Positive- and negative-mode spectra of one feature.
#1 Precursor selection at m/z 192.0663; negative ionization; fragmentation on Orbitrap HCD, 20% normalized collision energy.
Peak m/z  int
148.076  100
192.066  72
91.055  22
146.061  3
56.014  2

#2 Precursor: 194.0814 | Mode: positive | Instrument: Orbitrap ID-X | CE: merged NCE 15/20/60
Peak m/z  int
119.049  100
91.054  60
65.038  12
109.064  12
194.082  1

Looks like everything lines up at 193.0736 from 192.0663 as [M-H]-; 193.0741 from 194.0814 as [M+H]+ neutral.
FORMULA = C10H11NO3
FRAGMENTS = from the [M+H]+ precursor, 119.049 C8H7O+; 91.054 C7H7+
SMILES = C(=O)(NCC(=O)O)c1ccc(C)cc1
NAME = 4-Methylhippuric acid
